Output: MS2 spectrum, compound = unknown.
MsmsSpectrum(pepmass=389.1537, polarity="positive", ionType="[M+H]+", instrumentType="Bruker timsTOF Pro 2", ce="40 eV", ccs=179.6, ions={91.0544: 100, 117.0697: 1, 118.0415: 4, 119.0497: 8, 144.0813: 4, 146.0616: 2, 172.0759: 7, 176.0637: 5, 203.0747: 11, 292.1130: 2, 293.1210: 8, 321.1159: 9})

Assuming [M+H]+, subtracting the adduct gives 389.1537 - 1.0073 = 388.1464 Da for the neutral.
Of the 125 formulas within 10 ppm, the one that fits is C18H18F2N6O2 (+1.3 ppm, RDBE 12).
Key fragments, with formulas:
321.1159 C15H15F2N4O2+, loss of C3H4N2
293.1210 C14H15F2N4O+, loss of C4H4N2O
203.0747 C7H9F2N4O+, loss of C11H10N2O
176.0637 C6H8F2N3O+, loss of C12H11N3O
172.0759 C11H10NO+, loss of C7H9F2N5O
119.0497 C8H7O+, loss of C10H12F2N6O
91.0544 C7H7+, loss of C11H12F2N6O2; benzyl/tropylium
Which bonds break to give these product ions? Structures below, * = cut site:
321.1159 *Cc1ccc(C(=O)N2CCn3c(nn(CC(F)F)c3=O)C2)cc1
203.0747 *N1CCn2c(nn(CC(F)F)c2=O)C1
119.0497 *Cc1ccc(C(*)=O)cc1
91.0544 *Cc1ccc(*)cc1
We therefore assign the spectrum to O=C(c1ccc(Cn2cccn2)cc1)N1CCn2c(nn(CC(F)F)c2=O)C1, a compound of formula C18H18F2N6O2.
